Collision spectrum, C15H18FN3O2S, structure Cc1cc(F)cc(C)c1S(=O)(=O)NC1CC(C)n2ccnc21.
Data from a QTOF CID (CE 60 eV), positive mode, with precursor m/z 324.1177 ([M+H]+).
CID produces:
#1 136.088 [8]
#2 123.061 [12] [C8H8F+]
#3 122.074 [26]
#4 121.077 [96]
#5 119.061 [48]
#6 108.056 [8] [C5H6N3+]
#7 106.053 [100]
#8 103.055 [7] [C8H7+]
#9 96.056 [7] [C4H6N3+]
#10 95.061 [11]
#11 95.048 [6]
#12 94.066 [7] [C6H8N+]
#13 94.040 [5] [C4H4N3+]
#14 83.049 [7]
#15 82.053 [16] [C4H6N2+]
#16 81.046 [28]
#17 80.050 [8]
#18 78.035 [5]
#19 77.039 [7]
#20 68.038 [18] [C3H4N2+]
